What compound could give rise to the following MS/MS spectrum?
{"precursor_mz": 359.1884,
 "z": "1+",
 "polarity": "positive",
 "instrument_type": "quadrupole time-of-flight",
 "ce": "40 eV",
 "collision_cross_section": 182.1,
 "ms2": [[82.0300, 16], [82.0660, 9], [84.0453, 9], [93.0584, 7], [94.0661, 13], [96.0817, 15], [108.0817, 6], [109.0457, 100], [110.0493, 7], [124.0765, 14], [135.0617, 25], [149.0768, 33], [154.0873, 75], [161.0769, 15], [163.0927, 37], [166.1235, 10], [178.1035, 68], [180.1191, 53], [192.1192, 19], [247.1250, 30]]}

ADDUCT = [M+H]+
NEUTRAL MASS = 358.1805
PRECURSOR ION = C19H24FN4O2+
FORMULA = C19H23FN4O2
RDBE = 10
GROUPS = amide; benzene ring; pyrrolidine; aryl fluoride
SMILES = CC1(Cn2cc(C(=O)N3CCC(Cc4ccc(F)cc4)C3)nn2)COC1
